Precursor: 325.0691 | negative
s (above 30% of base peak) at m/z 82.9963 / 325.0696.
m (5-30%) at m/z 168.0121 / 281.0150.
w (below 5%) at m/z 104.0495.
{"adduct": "[M-H]-", "formula": "C14H18N2O3S2", "fragments": "168.0121 C7H6NO2S-; 82.9963 C4H3S-", "smiles": "COc1cc(NCc2cccs2)ccc1S(=O)(=O)N(C)C", "instrument": "Bruker timsTOF Pro 2", "collision_energy": "stepped 20/40/60 eV", "ccs": "176.6"}
